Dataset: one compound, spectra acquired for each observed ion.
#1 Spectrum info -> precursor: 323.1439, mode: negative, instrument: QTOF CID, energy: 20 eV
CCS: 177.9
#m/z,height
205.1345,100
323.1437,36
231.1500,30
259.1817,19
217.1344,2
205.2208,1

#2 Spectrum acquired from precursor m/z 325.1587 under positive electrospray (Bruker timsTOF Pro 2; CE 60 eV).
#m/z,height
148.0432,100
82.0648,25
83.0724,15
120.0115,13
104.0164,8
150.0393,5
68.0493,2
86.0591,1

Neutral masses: 324.1512 from 323.1439 as [M-H]-; 324.1514 from 325.1587 as [M+H]+.
Candidate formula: C16H24N2O3S. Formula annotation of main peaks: from the [M-H]- precursor, 259.1817 C16H23N2O-; 231.1500 C14H19N2O-; 205.1345 C12H17N2O-. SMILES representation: Cc1cccc(C(C)C)c1NC(=O)CN1CCS(=O)(=O)CC1.
